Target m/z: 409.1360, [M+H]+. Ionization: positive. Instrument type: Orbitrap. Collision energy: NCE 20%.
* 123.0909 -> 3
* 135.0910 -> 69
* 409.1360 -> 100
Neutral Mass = 408.1290
Formula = C18H24N4O3S2
Fragments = 135.0910 C8H11N2+; 123.0909 C7H11N2+
Groups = amide, sulfonamide, pyridine, piperidine, thiophene
Smiles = CN(C)c1ccc(CNC(=O)C2CCN(S(=O)(=O)c3cccs3)CC2)cn1
